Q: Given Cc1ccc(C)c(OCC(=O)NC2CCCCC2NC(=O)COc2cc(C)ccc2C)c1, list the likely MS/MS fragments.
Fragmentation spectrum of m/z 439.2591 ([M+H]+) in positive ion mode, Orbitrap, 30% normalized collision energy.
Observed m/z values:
{"mz_array": [439.259, 289.191, 277.191, 260.164, 259.180, 232.170, 180.102, 167.118, 163.075, 139.099, 138.115, 135.080, 123.080, 110.096, 98.096, 81.070], "intensity_array": [3, 13, 2, 100, 67, 5, 36, 5, 9, 3, 5, 14, 4, 26, 23, 9], "assignment": ["C26H35N2O4+", "C17H25N2O2+", "C16H25N2O2+", "C16H22NO2+", "C16H23N2O+", "C15H22NO+", "C10H14NO2+", "C9H15N2O+", "C10H11O2+", "C8H13NO+", "C8H14N2+", "C9H11O+", "C8H11O+", "C7H12N+", "C6H12N+", "C6H9+"]}
